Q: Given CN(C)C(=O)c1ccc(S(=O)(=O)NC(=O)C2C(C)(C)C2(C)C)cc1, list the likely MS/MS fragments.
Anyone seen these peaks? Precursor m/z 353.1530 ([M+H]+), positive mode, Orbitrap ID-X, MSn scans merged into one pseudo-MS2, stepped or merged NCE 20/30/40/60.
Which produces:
# large [>30%]
55.054 57.070 125.096
# medium [5-30%]
41.039 69.070 83.085 97.101 120.081 148.076 184.006 212.038 229.064 353.153
# small [<5%]
65.039 75.023 230.048
